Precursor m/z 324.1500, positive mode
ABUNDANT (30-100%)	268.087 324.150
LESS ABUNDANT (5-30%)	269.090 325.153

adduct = [M+H]+
candidate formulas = C14H21N5O2S (+3.5 ppm), C17H23FNO2P (-7.2 ppm), C11H17N9O3 (-8.4 ppm); 36 CHNOPSFCl formulas within 10 ppm
formula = C14H21N5O2S
smiles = Cc1nc(N2CCS(=O)(=O)CC2)c2cnn(C(C)(C)C)c2n1
instrument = Bruker timsTOF Pro 2
collision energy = 20 eV
ccs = 180.7
